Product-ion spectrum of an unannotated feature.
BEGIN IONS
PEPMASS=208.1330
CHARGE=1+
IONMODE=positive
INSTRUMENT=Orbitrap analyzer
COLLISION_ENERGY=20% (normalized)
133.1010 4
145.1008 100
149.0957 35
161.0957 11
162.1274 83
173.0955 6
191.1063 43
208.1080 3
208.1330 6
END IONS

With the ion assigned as [M+H]+, the free molecule has mass 208.1330 - 1.0073 = 207.1257.
Entry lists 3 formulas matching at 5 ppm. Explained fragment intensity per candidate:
C12H17NO2 -1.0 ppm, 98%
C7H18ClN5 +3.1 ppm, 0%
C5H17N7S -4.3 ppm, 0%
A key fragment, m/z 145.1008, matches C11H13+ derived from C12H17NO2 and has no counterpart in C7H18ClN5.
Formula C12H17NO2 matches the most product ion signal (-1.0 ppm, 5 rings plus double bonds).
Formulas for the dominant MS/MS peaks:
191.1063 C12H15O2+, loss of ammonia (H3N)
173.0955 C12H13O+, loss of H5NO
162.1274 C11H16N+, loss of formic acid (or H2O + CO) (CH2O2)
161.0957 C11H13O+, loss of CH5NO
149.0957 C10H13O+, loss of C2H5NO
145.1008 C11H13+, loss of CH5NO2
133.1010 C10H13+, loss of glycine (C2H5NO2)
Biosynthetic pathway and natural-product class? Amino acids and Peptides; Small peptides
These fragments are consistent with 2-Amino-3-(2,4,6-trimethylphenyl)propanoic acid, C12H17NO2 (Cc1cc(C)c(CC(N)C(=O)O)c(C)c1).
